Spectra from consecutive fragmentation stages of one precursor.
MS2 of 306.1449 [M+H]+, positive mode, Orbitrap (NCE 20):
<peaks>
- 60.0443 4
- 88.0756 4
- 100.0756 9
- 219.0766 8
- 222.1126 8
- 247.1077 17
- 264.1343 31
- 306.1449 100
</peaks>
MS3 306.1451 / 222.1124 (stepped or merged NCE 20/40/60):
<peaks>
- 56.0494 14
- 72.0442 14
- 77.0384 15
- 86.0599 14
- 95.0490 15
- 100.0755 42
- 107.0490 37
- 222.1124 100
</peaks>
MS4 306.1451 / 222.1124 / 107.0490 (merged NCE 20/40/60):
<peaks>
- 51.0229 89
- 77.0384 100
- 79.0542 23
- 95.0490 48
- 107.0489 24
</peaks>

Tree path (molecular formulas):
C15H20N3O4+, minus C3H4N2O gives C12H16NO3+, minus C5H9NO2 gives C7H7O+
- Molecular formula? C15H19N3O4
- Tentative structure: CC(=O)NN=Cc1ccc(OCC(=O)N2CCOCC2)cc1
